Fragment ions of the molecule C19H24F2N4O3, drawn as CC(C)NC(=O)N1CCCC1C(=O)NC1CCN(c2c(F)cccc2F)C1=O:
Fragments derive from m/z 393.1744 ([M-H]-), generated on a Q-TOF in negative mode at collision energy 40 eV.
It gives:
- 110.041: 4 C6H5FN-
- 113.071: 5 C5H9N2O-
- 128.032: 100 C6H4F2N-
- 134.041: 2 C8H5FN-
- 139.088: 95 C7H11N2O-
- 146.041: 11 C9H5FN-
- 148.057: 19
- 152.016: 3
- 167.081: 3 C8H11N2O2-
- 191.063: 5
- 192.047: 12
- 219.057: 5
- 260.121: 29 C14H15FN3O-
- 288.115: 12 C15H15FN3O2-
- 308.123: 48 C15H16F2N3O2-
- 309.134: 2
CCS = 196.3
